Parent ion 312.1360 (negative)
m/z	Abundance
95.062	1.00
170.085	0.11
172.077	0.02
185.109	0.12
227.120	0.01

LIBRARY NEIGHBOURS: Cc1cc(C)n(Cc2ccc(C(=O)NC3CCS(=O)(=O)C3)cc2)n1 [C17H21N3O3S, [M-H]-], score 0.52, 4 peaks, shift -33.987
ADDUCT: [M-H]-
FORMULA: C17H19N3O3
GROUPS: carboxylic acid, amide, benzene ring, pyrazole
SMILES: Cc1cc(C)n(Cc2ccc(C(=O)NC3(C(=O)O)CC3)cc2)n1
NAME: 1-{4-[(3,5-dimethyl-1H-pyrazol-1-yl)methyl]benzamido}cyclopropane-1-carboxylic acid
INSTRUMENT: Bruker timsTOF Pro 2
COLLISION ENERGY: 40 eV
CCS: 189.7
